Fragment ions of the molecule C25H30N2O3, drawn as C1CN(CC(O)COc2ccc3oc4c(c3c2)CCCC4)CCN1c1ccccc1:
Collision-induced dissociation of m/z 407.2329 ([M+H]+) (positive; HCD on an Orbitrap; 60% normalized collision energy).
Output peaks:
mz,intensity
70.065,999
132.081,857
175.123,475
160.099,377
120.081,254
145.065,242
104.049,233
159.092,134
